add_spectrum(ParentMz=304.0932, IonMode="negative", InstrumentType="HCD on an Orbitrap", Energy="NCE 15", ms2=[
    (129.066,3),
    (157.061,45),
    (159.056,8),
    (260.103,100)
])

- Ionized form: [M-H]-
- From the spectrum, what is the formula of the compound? C14H15N3O5
- Fragmentation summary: 260.103 C13H14N3O3-; 159.056 C9H7N2O-
- Neutral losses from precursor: CO2 (carbon dioxide) to 260.103
- Annotated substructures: carboxylic acid; amide; methoxy; benzene ring
- Give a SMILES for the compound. COCCNC(=O)Cn1nc(C(=O)O)c2ccccc2c1=O
